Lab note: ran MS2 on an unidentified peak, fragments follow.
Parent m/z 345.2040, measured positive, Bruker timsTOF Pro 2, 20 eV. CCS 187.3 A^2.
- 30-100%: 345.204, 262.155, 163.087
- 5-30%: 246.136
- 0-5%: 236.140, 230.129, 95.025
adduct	[M+H]+
fragments	262.155 C14H20N3O2+; 163.087 C9H11N2O+
formula	C17H24N6O2
smiles	COC1CC(c2nncn2C)N(C(=O)c2ccn(C3CCCC3)n2)C1
